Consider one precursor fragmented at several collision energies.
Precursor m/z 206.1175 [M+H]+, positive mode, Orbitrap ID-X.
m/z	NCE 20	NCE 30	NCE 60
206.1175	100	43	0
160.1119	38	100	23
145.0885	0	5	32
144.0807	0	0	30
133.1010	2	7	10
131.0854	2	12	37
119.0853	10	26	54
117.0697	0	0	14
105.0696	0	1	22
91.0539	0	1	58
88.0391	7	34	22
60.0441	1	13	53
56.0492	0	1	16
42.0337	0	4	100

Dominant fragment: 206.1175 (C12H16NO2+) at low energy, 42.0337 (C2H4N+) at high energy.
{"fragments": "160.1119 C11H14N+, 145.0885 C10H11N+, 144.0807 C10H10N+, 133.1010 C10H13+, 131.0854 C10H11+, 119.0853 C9H11+, 117.0697 C9H9+, 105.0696 C8H9+", "formula": "C12H15NO2", "smiles": "Cc1cccc2c1CCN(CC(=O)O)C2", "name": "2-(5-methyl-1,2,3,4-tetrahydroisoquinolin-2-yl)acetic acid"}
